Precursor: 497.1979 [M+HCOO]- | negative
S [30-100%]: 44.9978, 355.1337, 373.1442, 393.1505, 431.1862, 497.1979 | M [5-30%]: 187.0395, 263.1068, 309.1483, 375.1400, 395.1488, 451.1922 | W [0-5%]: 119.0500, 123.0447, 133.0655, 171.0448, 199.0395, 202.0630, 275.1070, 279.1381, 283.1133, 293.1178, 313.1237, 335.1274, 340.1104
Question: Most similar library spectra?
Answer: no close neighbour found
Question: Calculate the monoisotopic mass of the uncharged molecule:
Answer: 452.2010
Question: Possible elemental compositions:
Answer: C23H34ClN2O3P (+0.3 ppm), C18H31F3N6S2 (-1.5 ppm), C20H26F2N6O4 (+3.0 ppm), C24H30F2O6 (-3.0 ppm), C22H32N2O6S (+3.5 ppm); 99 CHNOPSFCl formulas within 5 ppm
Question: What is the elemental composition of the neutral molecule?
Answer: C24H30F2O6
Question: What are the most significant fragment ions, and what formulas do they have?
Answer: 451.1922 C24H29F2O6-; 431.1862 C24H28FO6-; 395.1488 C23H23O6-
Question: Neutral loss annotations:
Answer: CH2O2 (formic acid from the adduct) to 451.1922
Question: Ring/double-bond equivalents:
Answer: 9
Question: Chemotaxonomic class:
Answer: Lipids and lipid-like molecules > Steroids and steroid derivatives > Hydroxysteroids
Question: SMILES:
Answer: CC1(C)OC2CC3C4CC(F)C5=CC(=O)C=CC5(C)C4(F)C(O)CC3(C)C2(C(=O)CO)O1
Question: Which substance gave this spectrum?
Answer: Fluocinolone acetonide
Question: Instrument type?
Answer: Orbitrap ID-X
Question: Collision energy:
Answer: stepped or merged NCE 20/30/60
